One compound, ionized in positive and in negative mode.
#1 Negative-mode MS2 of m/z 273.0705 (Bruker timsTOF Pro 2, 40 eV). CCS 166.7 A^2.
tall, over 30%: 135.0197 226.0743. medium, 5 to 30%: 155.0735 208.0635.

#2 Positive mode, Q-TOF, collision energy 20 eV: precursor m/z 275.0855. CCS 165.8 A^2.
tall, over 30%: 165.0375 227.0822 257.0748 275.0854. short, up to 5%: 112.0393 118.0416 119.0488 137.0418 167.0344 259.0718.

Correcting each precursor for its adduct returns 274.0778 from 273.0705 as [M-H]-; 274.0782 from 275.0855 as [M+H]+.
Question: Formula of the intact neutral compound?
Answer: C14H14N2O2S
Question: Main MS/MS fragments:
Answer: from the [M+H]+ precursor, 257.0748 C14H13N2OS+, 227.0822 C13H11N2O2+, 165.0375 C9H9OS+
Question: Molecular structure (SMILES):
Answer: CSCc1cccc(C(=O)Nc2ncccc2O)c1
